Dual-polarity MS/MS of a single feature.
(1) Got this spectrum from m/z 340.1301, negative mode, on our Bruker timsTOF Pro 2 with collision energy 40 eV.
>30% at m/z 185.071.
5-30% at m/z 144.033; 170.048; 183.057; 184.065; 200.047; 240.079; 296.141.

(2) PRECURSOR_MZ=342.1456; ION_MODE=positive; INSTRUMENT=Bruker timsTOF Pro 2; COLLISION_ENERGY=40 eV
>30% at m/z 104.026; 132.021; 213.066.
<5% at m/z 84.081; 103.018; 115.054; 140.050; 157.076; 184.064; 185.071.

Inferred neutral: 341.1374 from 340.1301 as [M-H]-; 341.1383 from 342.1456 as [M+H]+
Question: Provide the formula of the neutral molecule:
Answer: C18H19N3O4
Question: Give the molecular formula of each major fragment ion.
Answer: from the [M-H]- precursor, 296.141 C17H18N3O2-; 185.071 C11H9N2O-; 184.065 C11H8N2O-; 170.048 C10H6N2O-; 144.033 C8H4N2O-
Question: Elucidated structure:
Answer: O=C(O)C1CCCN(C(=O)c2ccc(-c3nc(C4CC4)no3)cc2)C1
